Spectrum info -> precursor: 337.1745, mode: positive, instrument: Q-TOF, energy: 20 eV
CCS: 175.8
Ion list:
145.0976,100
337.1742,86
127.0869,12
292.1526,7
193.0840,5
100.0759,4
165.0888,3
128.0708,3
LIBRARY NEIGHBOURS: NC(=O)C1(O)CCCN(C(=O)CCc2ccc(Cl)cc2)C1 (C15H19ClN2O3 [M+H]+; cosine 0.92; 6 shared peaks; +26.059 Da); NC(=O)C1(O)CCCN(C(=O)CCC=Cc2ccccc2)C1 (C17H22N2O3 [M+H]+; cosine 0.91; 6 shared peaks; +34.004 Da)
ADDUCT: [M+H]+
CANDIDATE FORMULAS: C12H25ClN6O3 (-1.3 ppm), C15H23F3N2O3 (+3.4 ppm), C17H24N2O5 (-3.9 ppm), C16H29ClO5 (-9.3 ppm); 42 CHNOPSFCl formulas within 10 ppm
FORMULA: C15H23F3N2O3
FRAGMENTS: 292.1526 C14H21F3NO2+; 145.0976 C6H13N2O2+; 127.0869 C6H11N2O+
NEUTRAL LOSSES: CH3NO (formamide (or NH3 + CO)) to 292.1526
NAME: 3-hydroxy-1-{2-[4-(trifluoromethyl)cyclohexyl]acetyl}piperidine-3-carboxamide
SMILES: NC(=O)C1(O)CCCN(C(=O)CC2CCC(C(F)(F)F)CC2)C1
